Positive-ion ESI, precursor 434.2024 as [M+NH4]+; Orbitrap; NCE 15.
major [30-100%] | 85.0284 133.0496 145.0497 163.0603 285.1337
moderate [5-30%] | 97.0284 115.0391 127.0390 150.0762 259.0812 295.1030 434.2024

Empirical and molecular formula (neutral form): C19H28O10. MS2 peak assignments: 295.1030 C11H19O9+, 285.1337 C14H21O6+, 259.0812 C11H15O7+, 163.0603 C6H11O5+, 145.0497 C6H9O4+, 133.0496 C5H9O4+, 127.0390 C6H7O3+, 85.0284 C4H5O2+. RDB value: 6. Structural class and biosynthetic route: Shikimates and Phenylpropanoids > Phenylethanoids (C6-C2). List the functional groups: alcohol; glycoside; benzene ring. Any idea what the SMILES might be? OC1COC(OCC2OC(OCCc3ccccc3)C(O)C(O)C2O)C(O)C1O. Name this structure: 2-Phenylethyl beta-primeveroside.
